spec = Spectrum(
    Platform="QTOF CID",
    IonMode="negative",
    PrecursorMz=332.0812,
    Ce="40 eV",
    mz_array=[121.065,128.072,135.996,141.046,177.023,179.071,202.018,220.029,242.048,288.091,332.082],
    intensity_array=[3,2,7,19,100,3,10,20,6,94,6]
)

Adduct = [M-H]-
Candidate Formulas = C16H16ClN3O3 (+1.4 ppm), C14H18ClF2N3S (+2.0 ppm), C13H20Cl2F3NO (+3.2 ppm), C11H16ClF4N3O2 (+5.3 ppm), C10H14F2N7O2P (-9.0 ppm); 73 CHNOPSFCl formulas within 10 ppm
Formula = C16H16ClN3O3
Fragments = 288.091 C15H15ClN3O-; 220.029 C10H7ClN3O-; 177.023 C9H6ClN2-
Smiles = C1CC(C(=O)O)CN(C(=O)c2cc(-c3ccccc3Cl)[nH]n2)C1
Name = 1-[5-(2-chlorophenyl)-1H-pyrazole-3-carbonyl]piperidine-3-carboxylic acid
